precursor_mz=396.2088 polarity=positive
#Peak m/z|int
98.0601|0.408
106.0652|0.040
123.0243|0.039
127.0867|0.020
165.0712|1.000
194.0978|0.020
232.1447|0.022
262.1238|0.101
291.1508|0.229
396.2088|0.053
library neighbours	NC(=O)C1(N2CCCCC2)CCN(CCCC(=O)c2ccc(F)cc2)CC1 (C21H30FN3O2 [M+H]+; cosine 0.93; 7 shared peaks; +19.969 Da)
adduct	[M+H]+
formula	C23H26FN3O2
class	Organooxygen compounds / Carbonyl compounds
smiles	O=C(CCCN1CCC2(CC1)C(=O)NCN2c1ccccc1)c1ccc(F)cc1
name	spiperone
instrument	Orbitrap ID-X
collision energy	NCE 30
